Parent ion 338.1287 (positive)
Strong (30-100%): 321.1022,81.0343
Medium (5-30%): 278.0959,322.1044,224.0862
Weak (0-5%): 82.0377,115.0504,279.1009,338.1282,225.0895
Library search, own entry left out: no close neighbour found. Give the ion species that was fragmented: [M+H]+. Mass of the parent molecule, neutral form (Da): 337.1209. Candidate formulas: C14H19N5O3S (+1.7 ppm), C11H17F6N3O2 (-3.2 ppm), C10H18F2N7O2P (-4.0 ppm); 62 CHNOPSFCl formulas within 10 ppm. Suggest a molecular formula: C14H19N5O3S. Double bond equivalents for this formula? 8. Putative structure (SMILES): CC(C)c1nnc(SCCC(=O)NC(N)=O)n1Cc1ccco1. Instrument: Bruker timsTOF Pro 2. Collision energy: 20 eV. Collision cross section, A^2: 253.6.
